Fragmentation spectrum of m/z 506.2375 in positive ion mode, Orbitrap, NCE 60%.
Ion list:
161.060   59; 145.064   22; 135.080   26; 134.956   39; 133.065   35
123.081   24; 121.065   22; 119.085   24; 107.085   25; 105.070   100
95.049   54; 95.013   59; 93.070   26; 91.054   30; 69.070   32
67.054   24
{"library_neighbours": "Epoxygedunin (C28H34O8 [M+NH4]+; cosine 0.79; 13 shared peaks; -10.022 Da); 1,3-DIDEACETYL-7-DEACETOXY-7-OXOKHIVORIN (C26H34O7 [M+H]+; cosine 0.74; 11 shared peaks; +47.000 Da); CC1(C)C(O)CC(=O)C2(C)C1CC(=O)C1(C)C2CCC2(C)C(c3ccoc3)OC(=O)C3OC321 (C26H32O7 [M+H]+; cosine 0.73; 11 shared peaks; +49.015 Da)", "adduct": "[M+NH4]+", "formula": "C26H32O9", "fragments": "161.060 C10H9O2+; 105.070 C8H9+; 95.013 C5H3O2+", "class": "Prenol lipids / Triterpenoids", "np_class": "Terpenoids > Triterpenoids > Limonoids", "groups": "lactone; ketone; alcohol; furan; epoxide", "smiles": "CC1(C)OC(=O)CC(O)C2(C)C1CC(=O)C1(C)C2C(O)CC2(C)C(c3ccoc3)OC(=O)C3OC321", "reported_from": "Clausena excavata"}
